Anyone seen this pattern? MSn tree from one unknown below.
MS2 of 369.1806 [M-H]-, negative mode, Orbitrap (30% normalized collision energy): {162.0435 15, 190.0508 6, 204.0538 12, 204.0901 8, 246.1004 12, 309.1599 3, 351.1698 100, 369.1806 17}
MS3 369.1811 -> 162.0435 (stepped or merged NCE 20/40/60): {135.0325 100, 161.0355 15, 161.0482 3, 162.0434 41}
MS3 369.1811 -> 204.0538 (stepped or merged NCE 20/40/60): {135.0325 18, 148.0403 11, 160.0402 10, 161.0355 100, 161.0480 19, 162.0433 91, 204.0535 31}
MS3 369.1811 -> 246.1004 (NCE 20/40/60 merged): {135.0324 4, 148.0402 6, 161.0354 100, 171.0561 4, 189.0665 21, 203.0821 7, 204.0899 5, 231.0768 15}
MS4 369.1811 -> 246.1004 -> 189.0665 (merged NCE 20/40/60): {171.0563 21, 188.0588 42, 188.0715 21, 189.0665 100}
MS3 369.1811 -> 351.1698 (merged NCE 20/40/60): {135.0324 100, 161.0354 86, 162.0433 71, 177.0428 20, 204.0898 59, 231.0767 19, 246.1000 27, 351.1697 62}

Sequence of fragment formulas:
C21H25N2O4- -(C13H19O2)-> C8H6N2O2-
C21H25N2O4- -(C11H17O)-> C10H8N2O3-
C21H25N2O4- -(C8H11O)-> C13H14N2O3- -(C3H5O)-> C10H9N2O2-
C21H25N2O4- -(H2O)-> C21H23N2O3-
So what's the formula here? C21H26N2O4
Write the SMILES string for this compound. Cc1ccccc1CC(C)(C)NCC(O)c1ccc(O)c2c1OCC(=O)N2
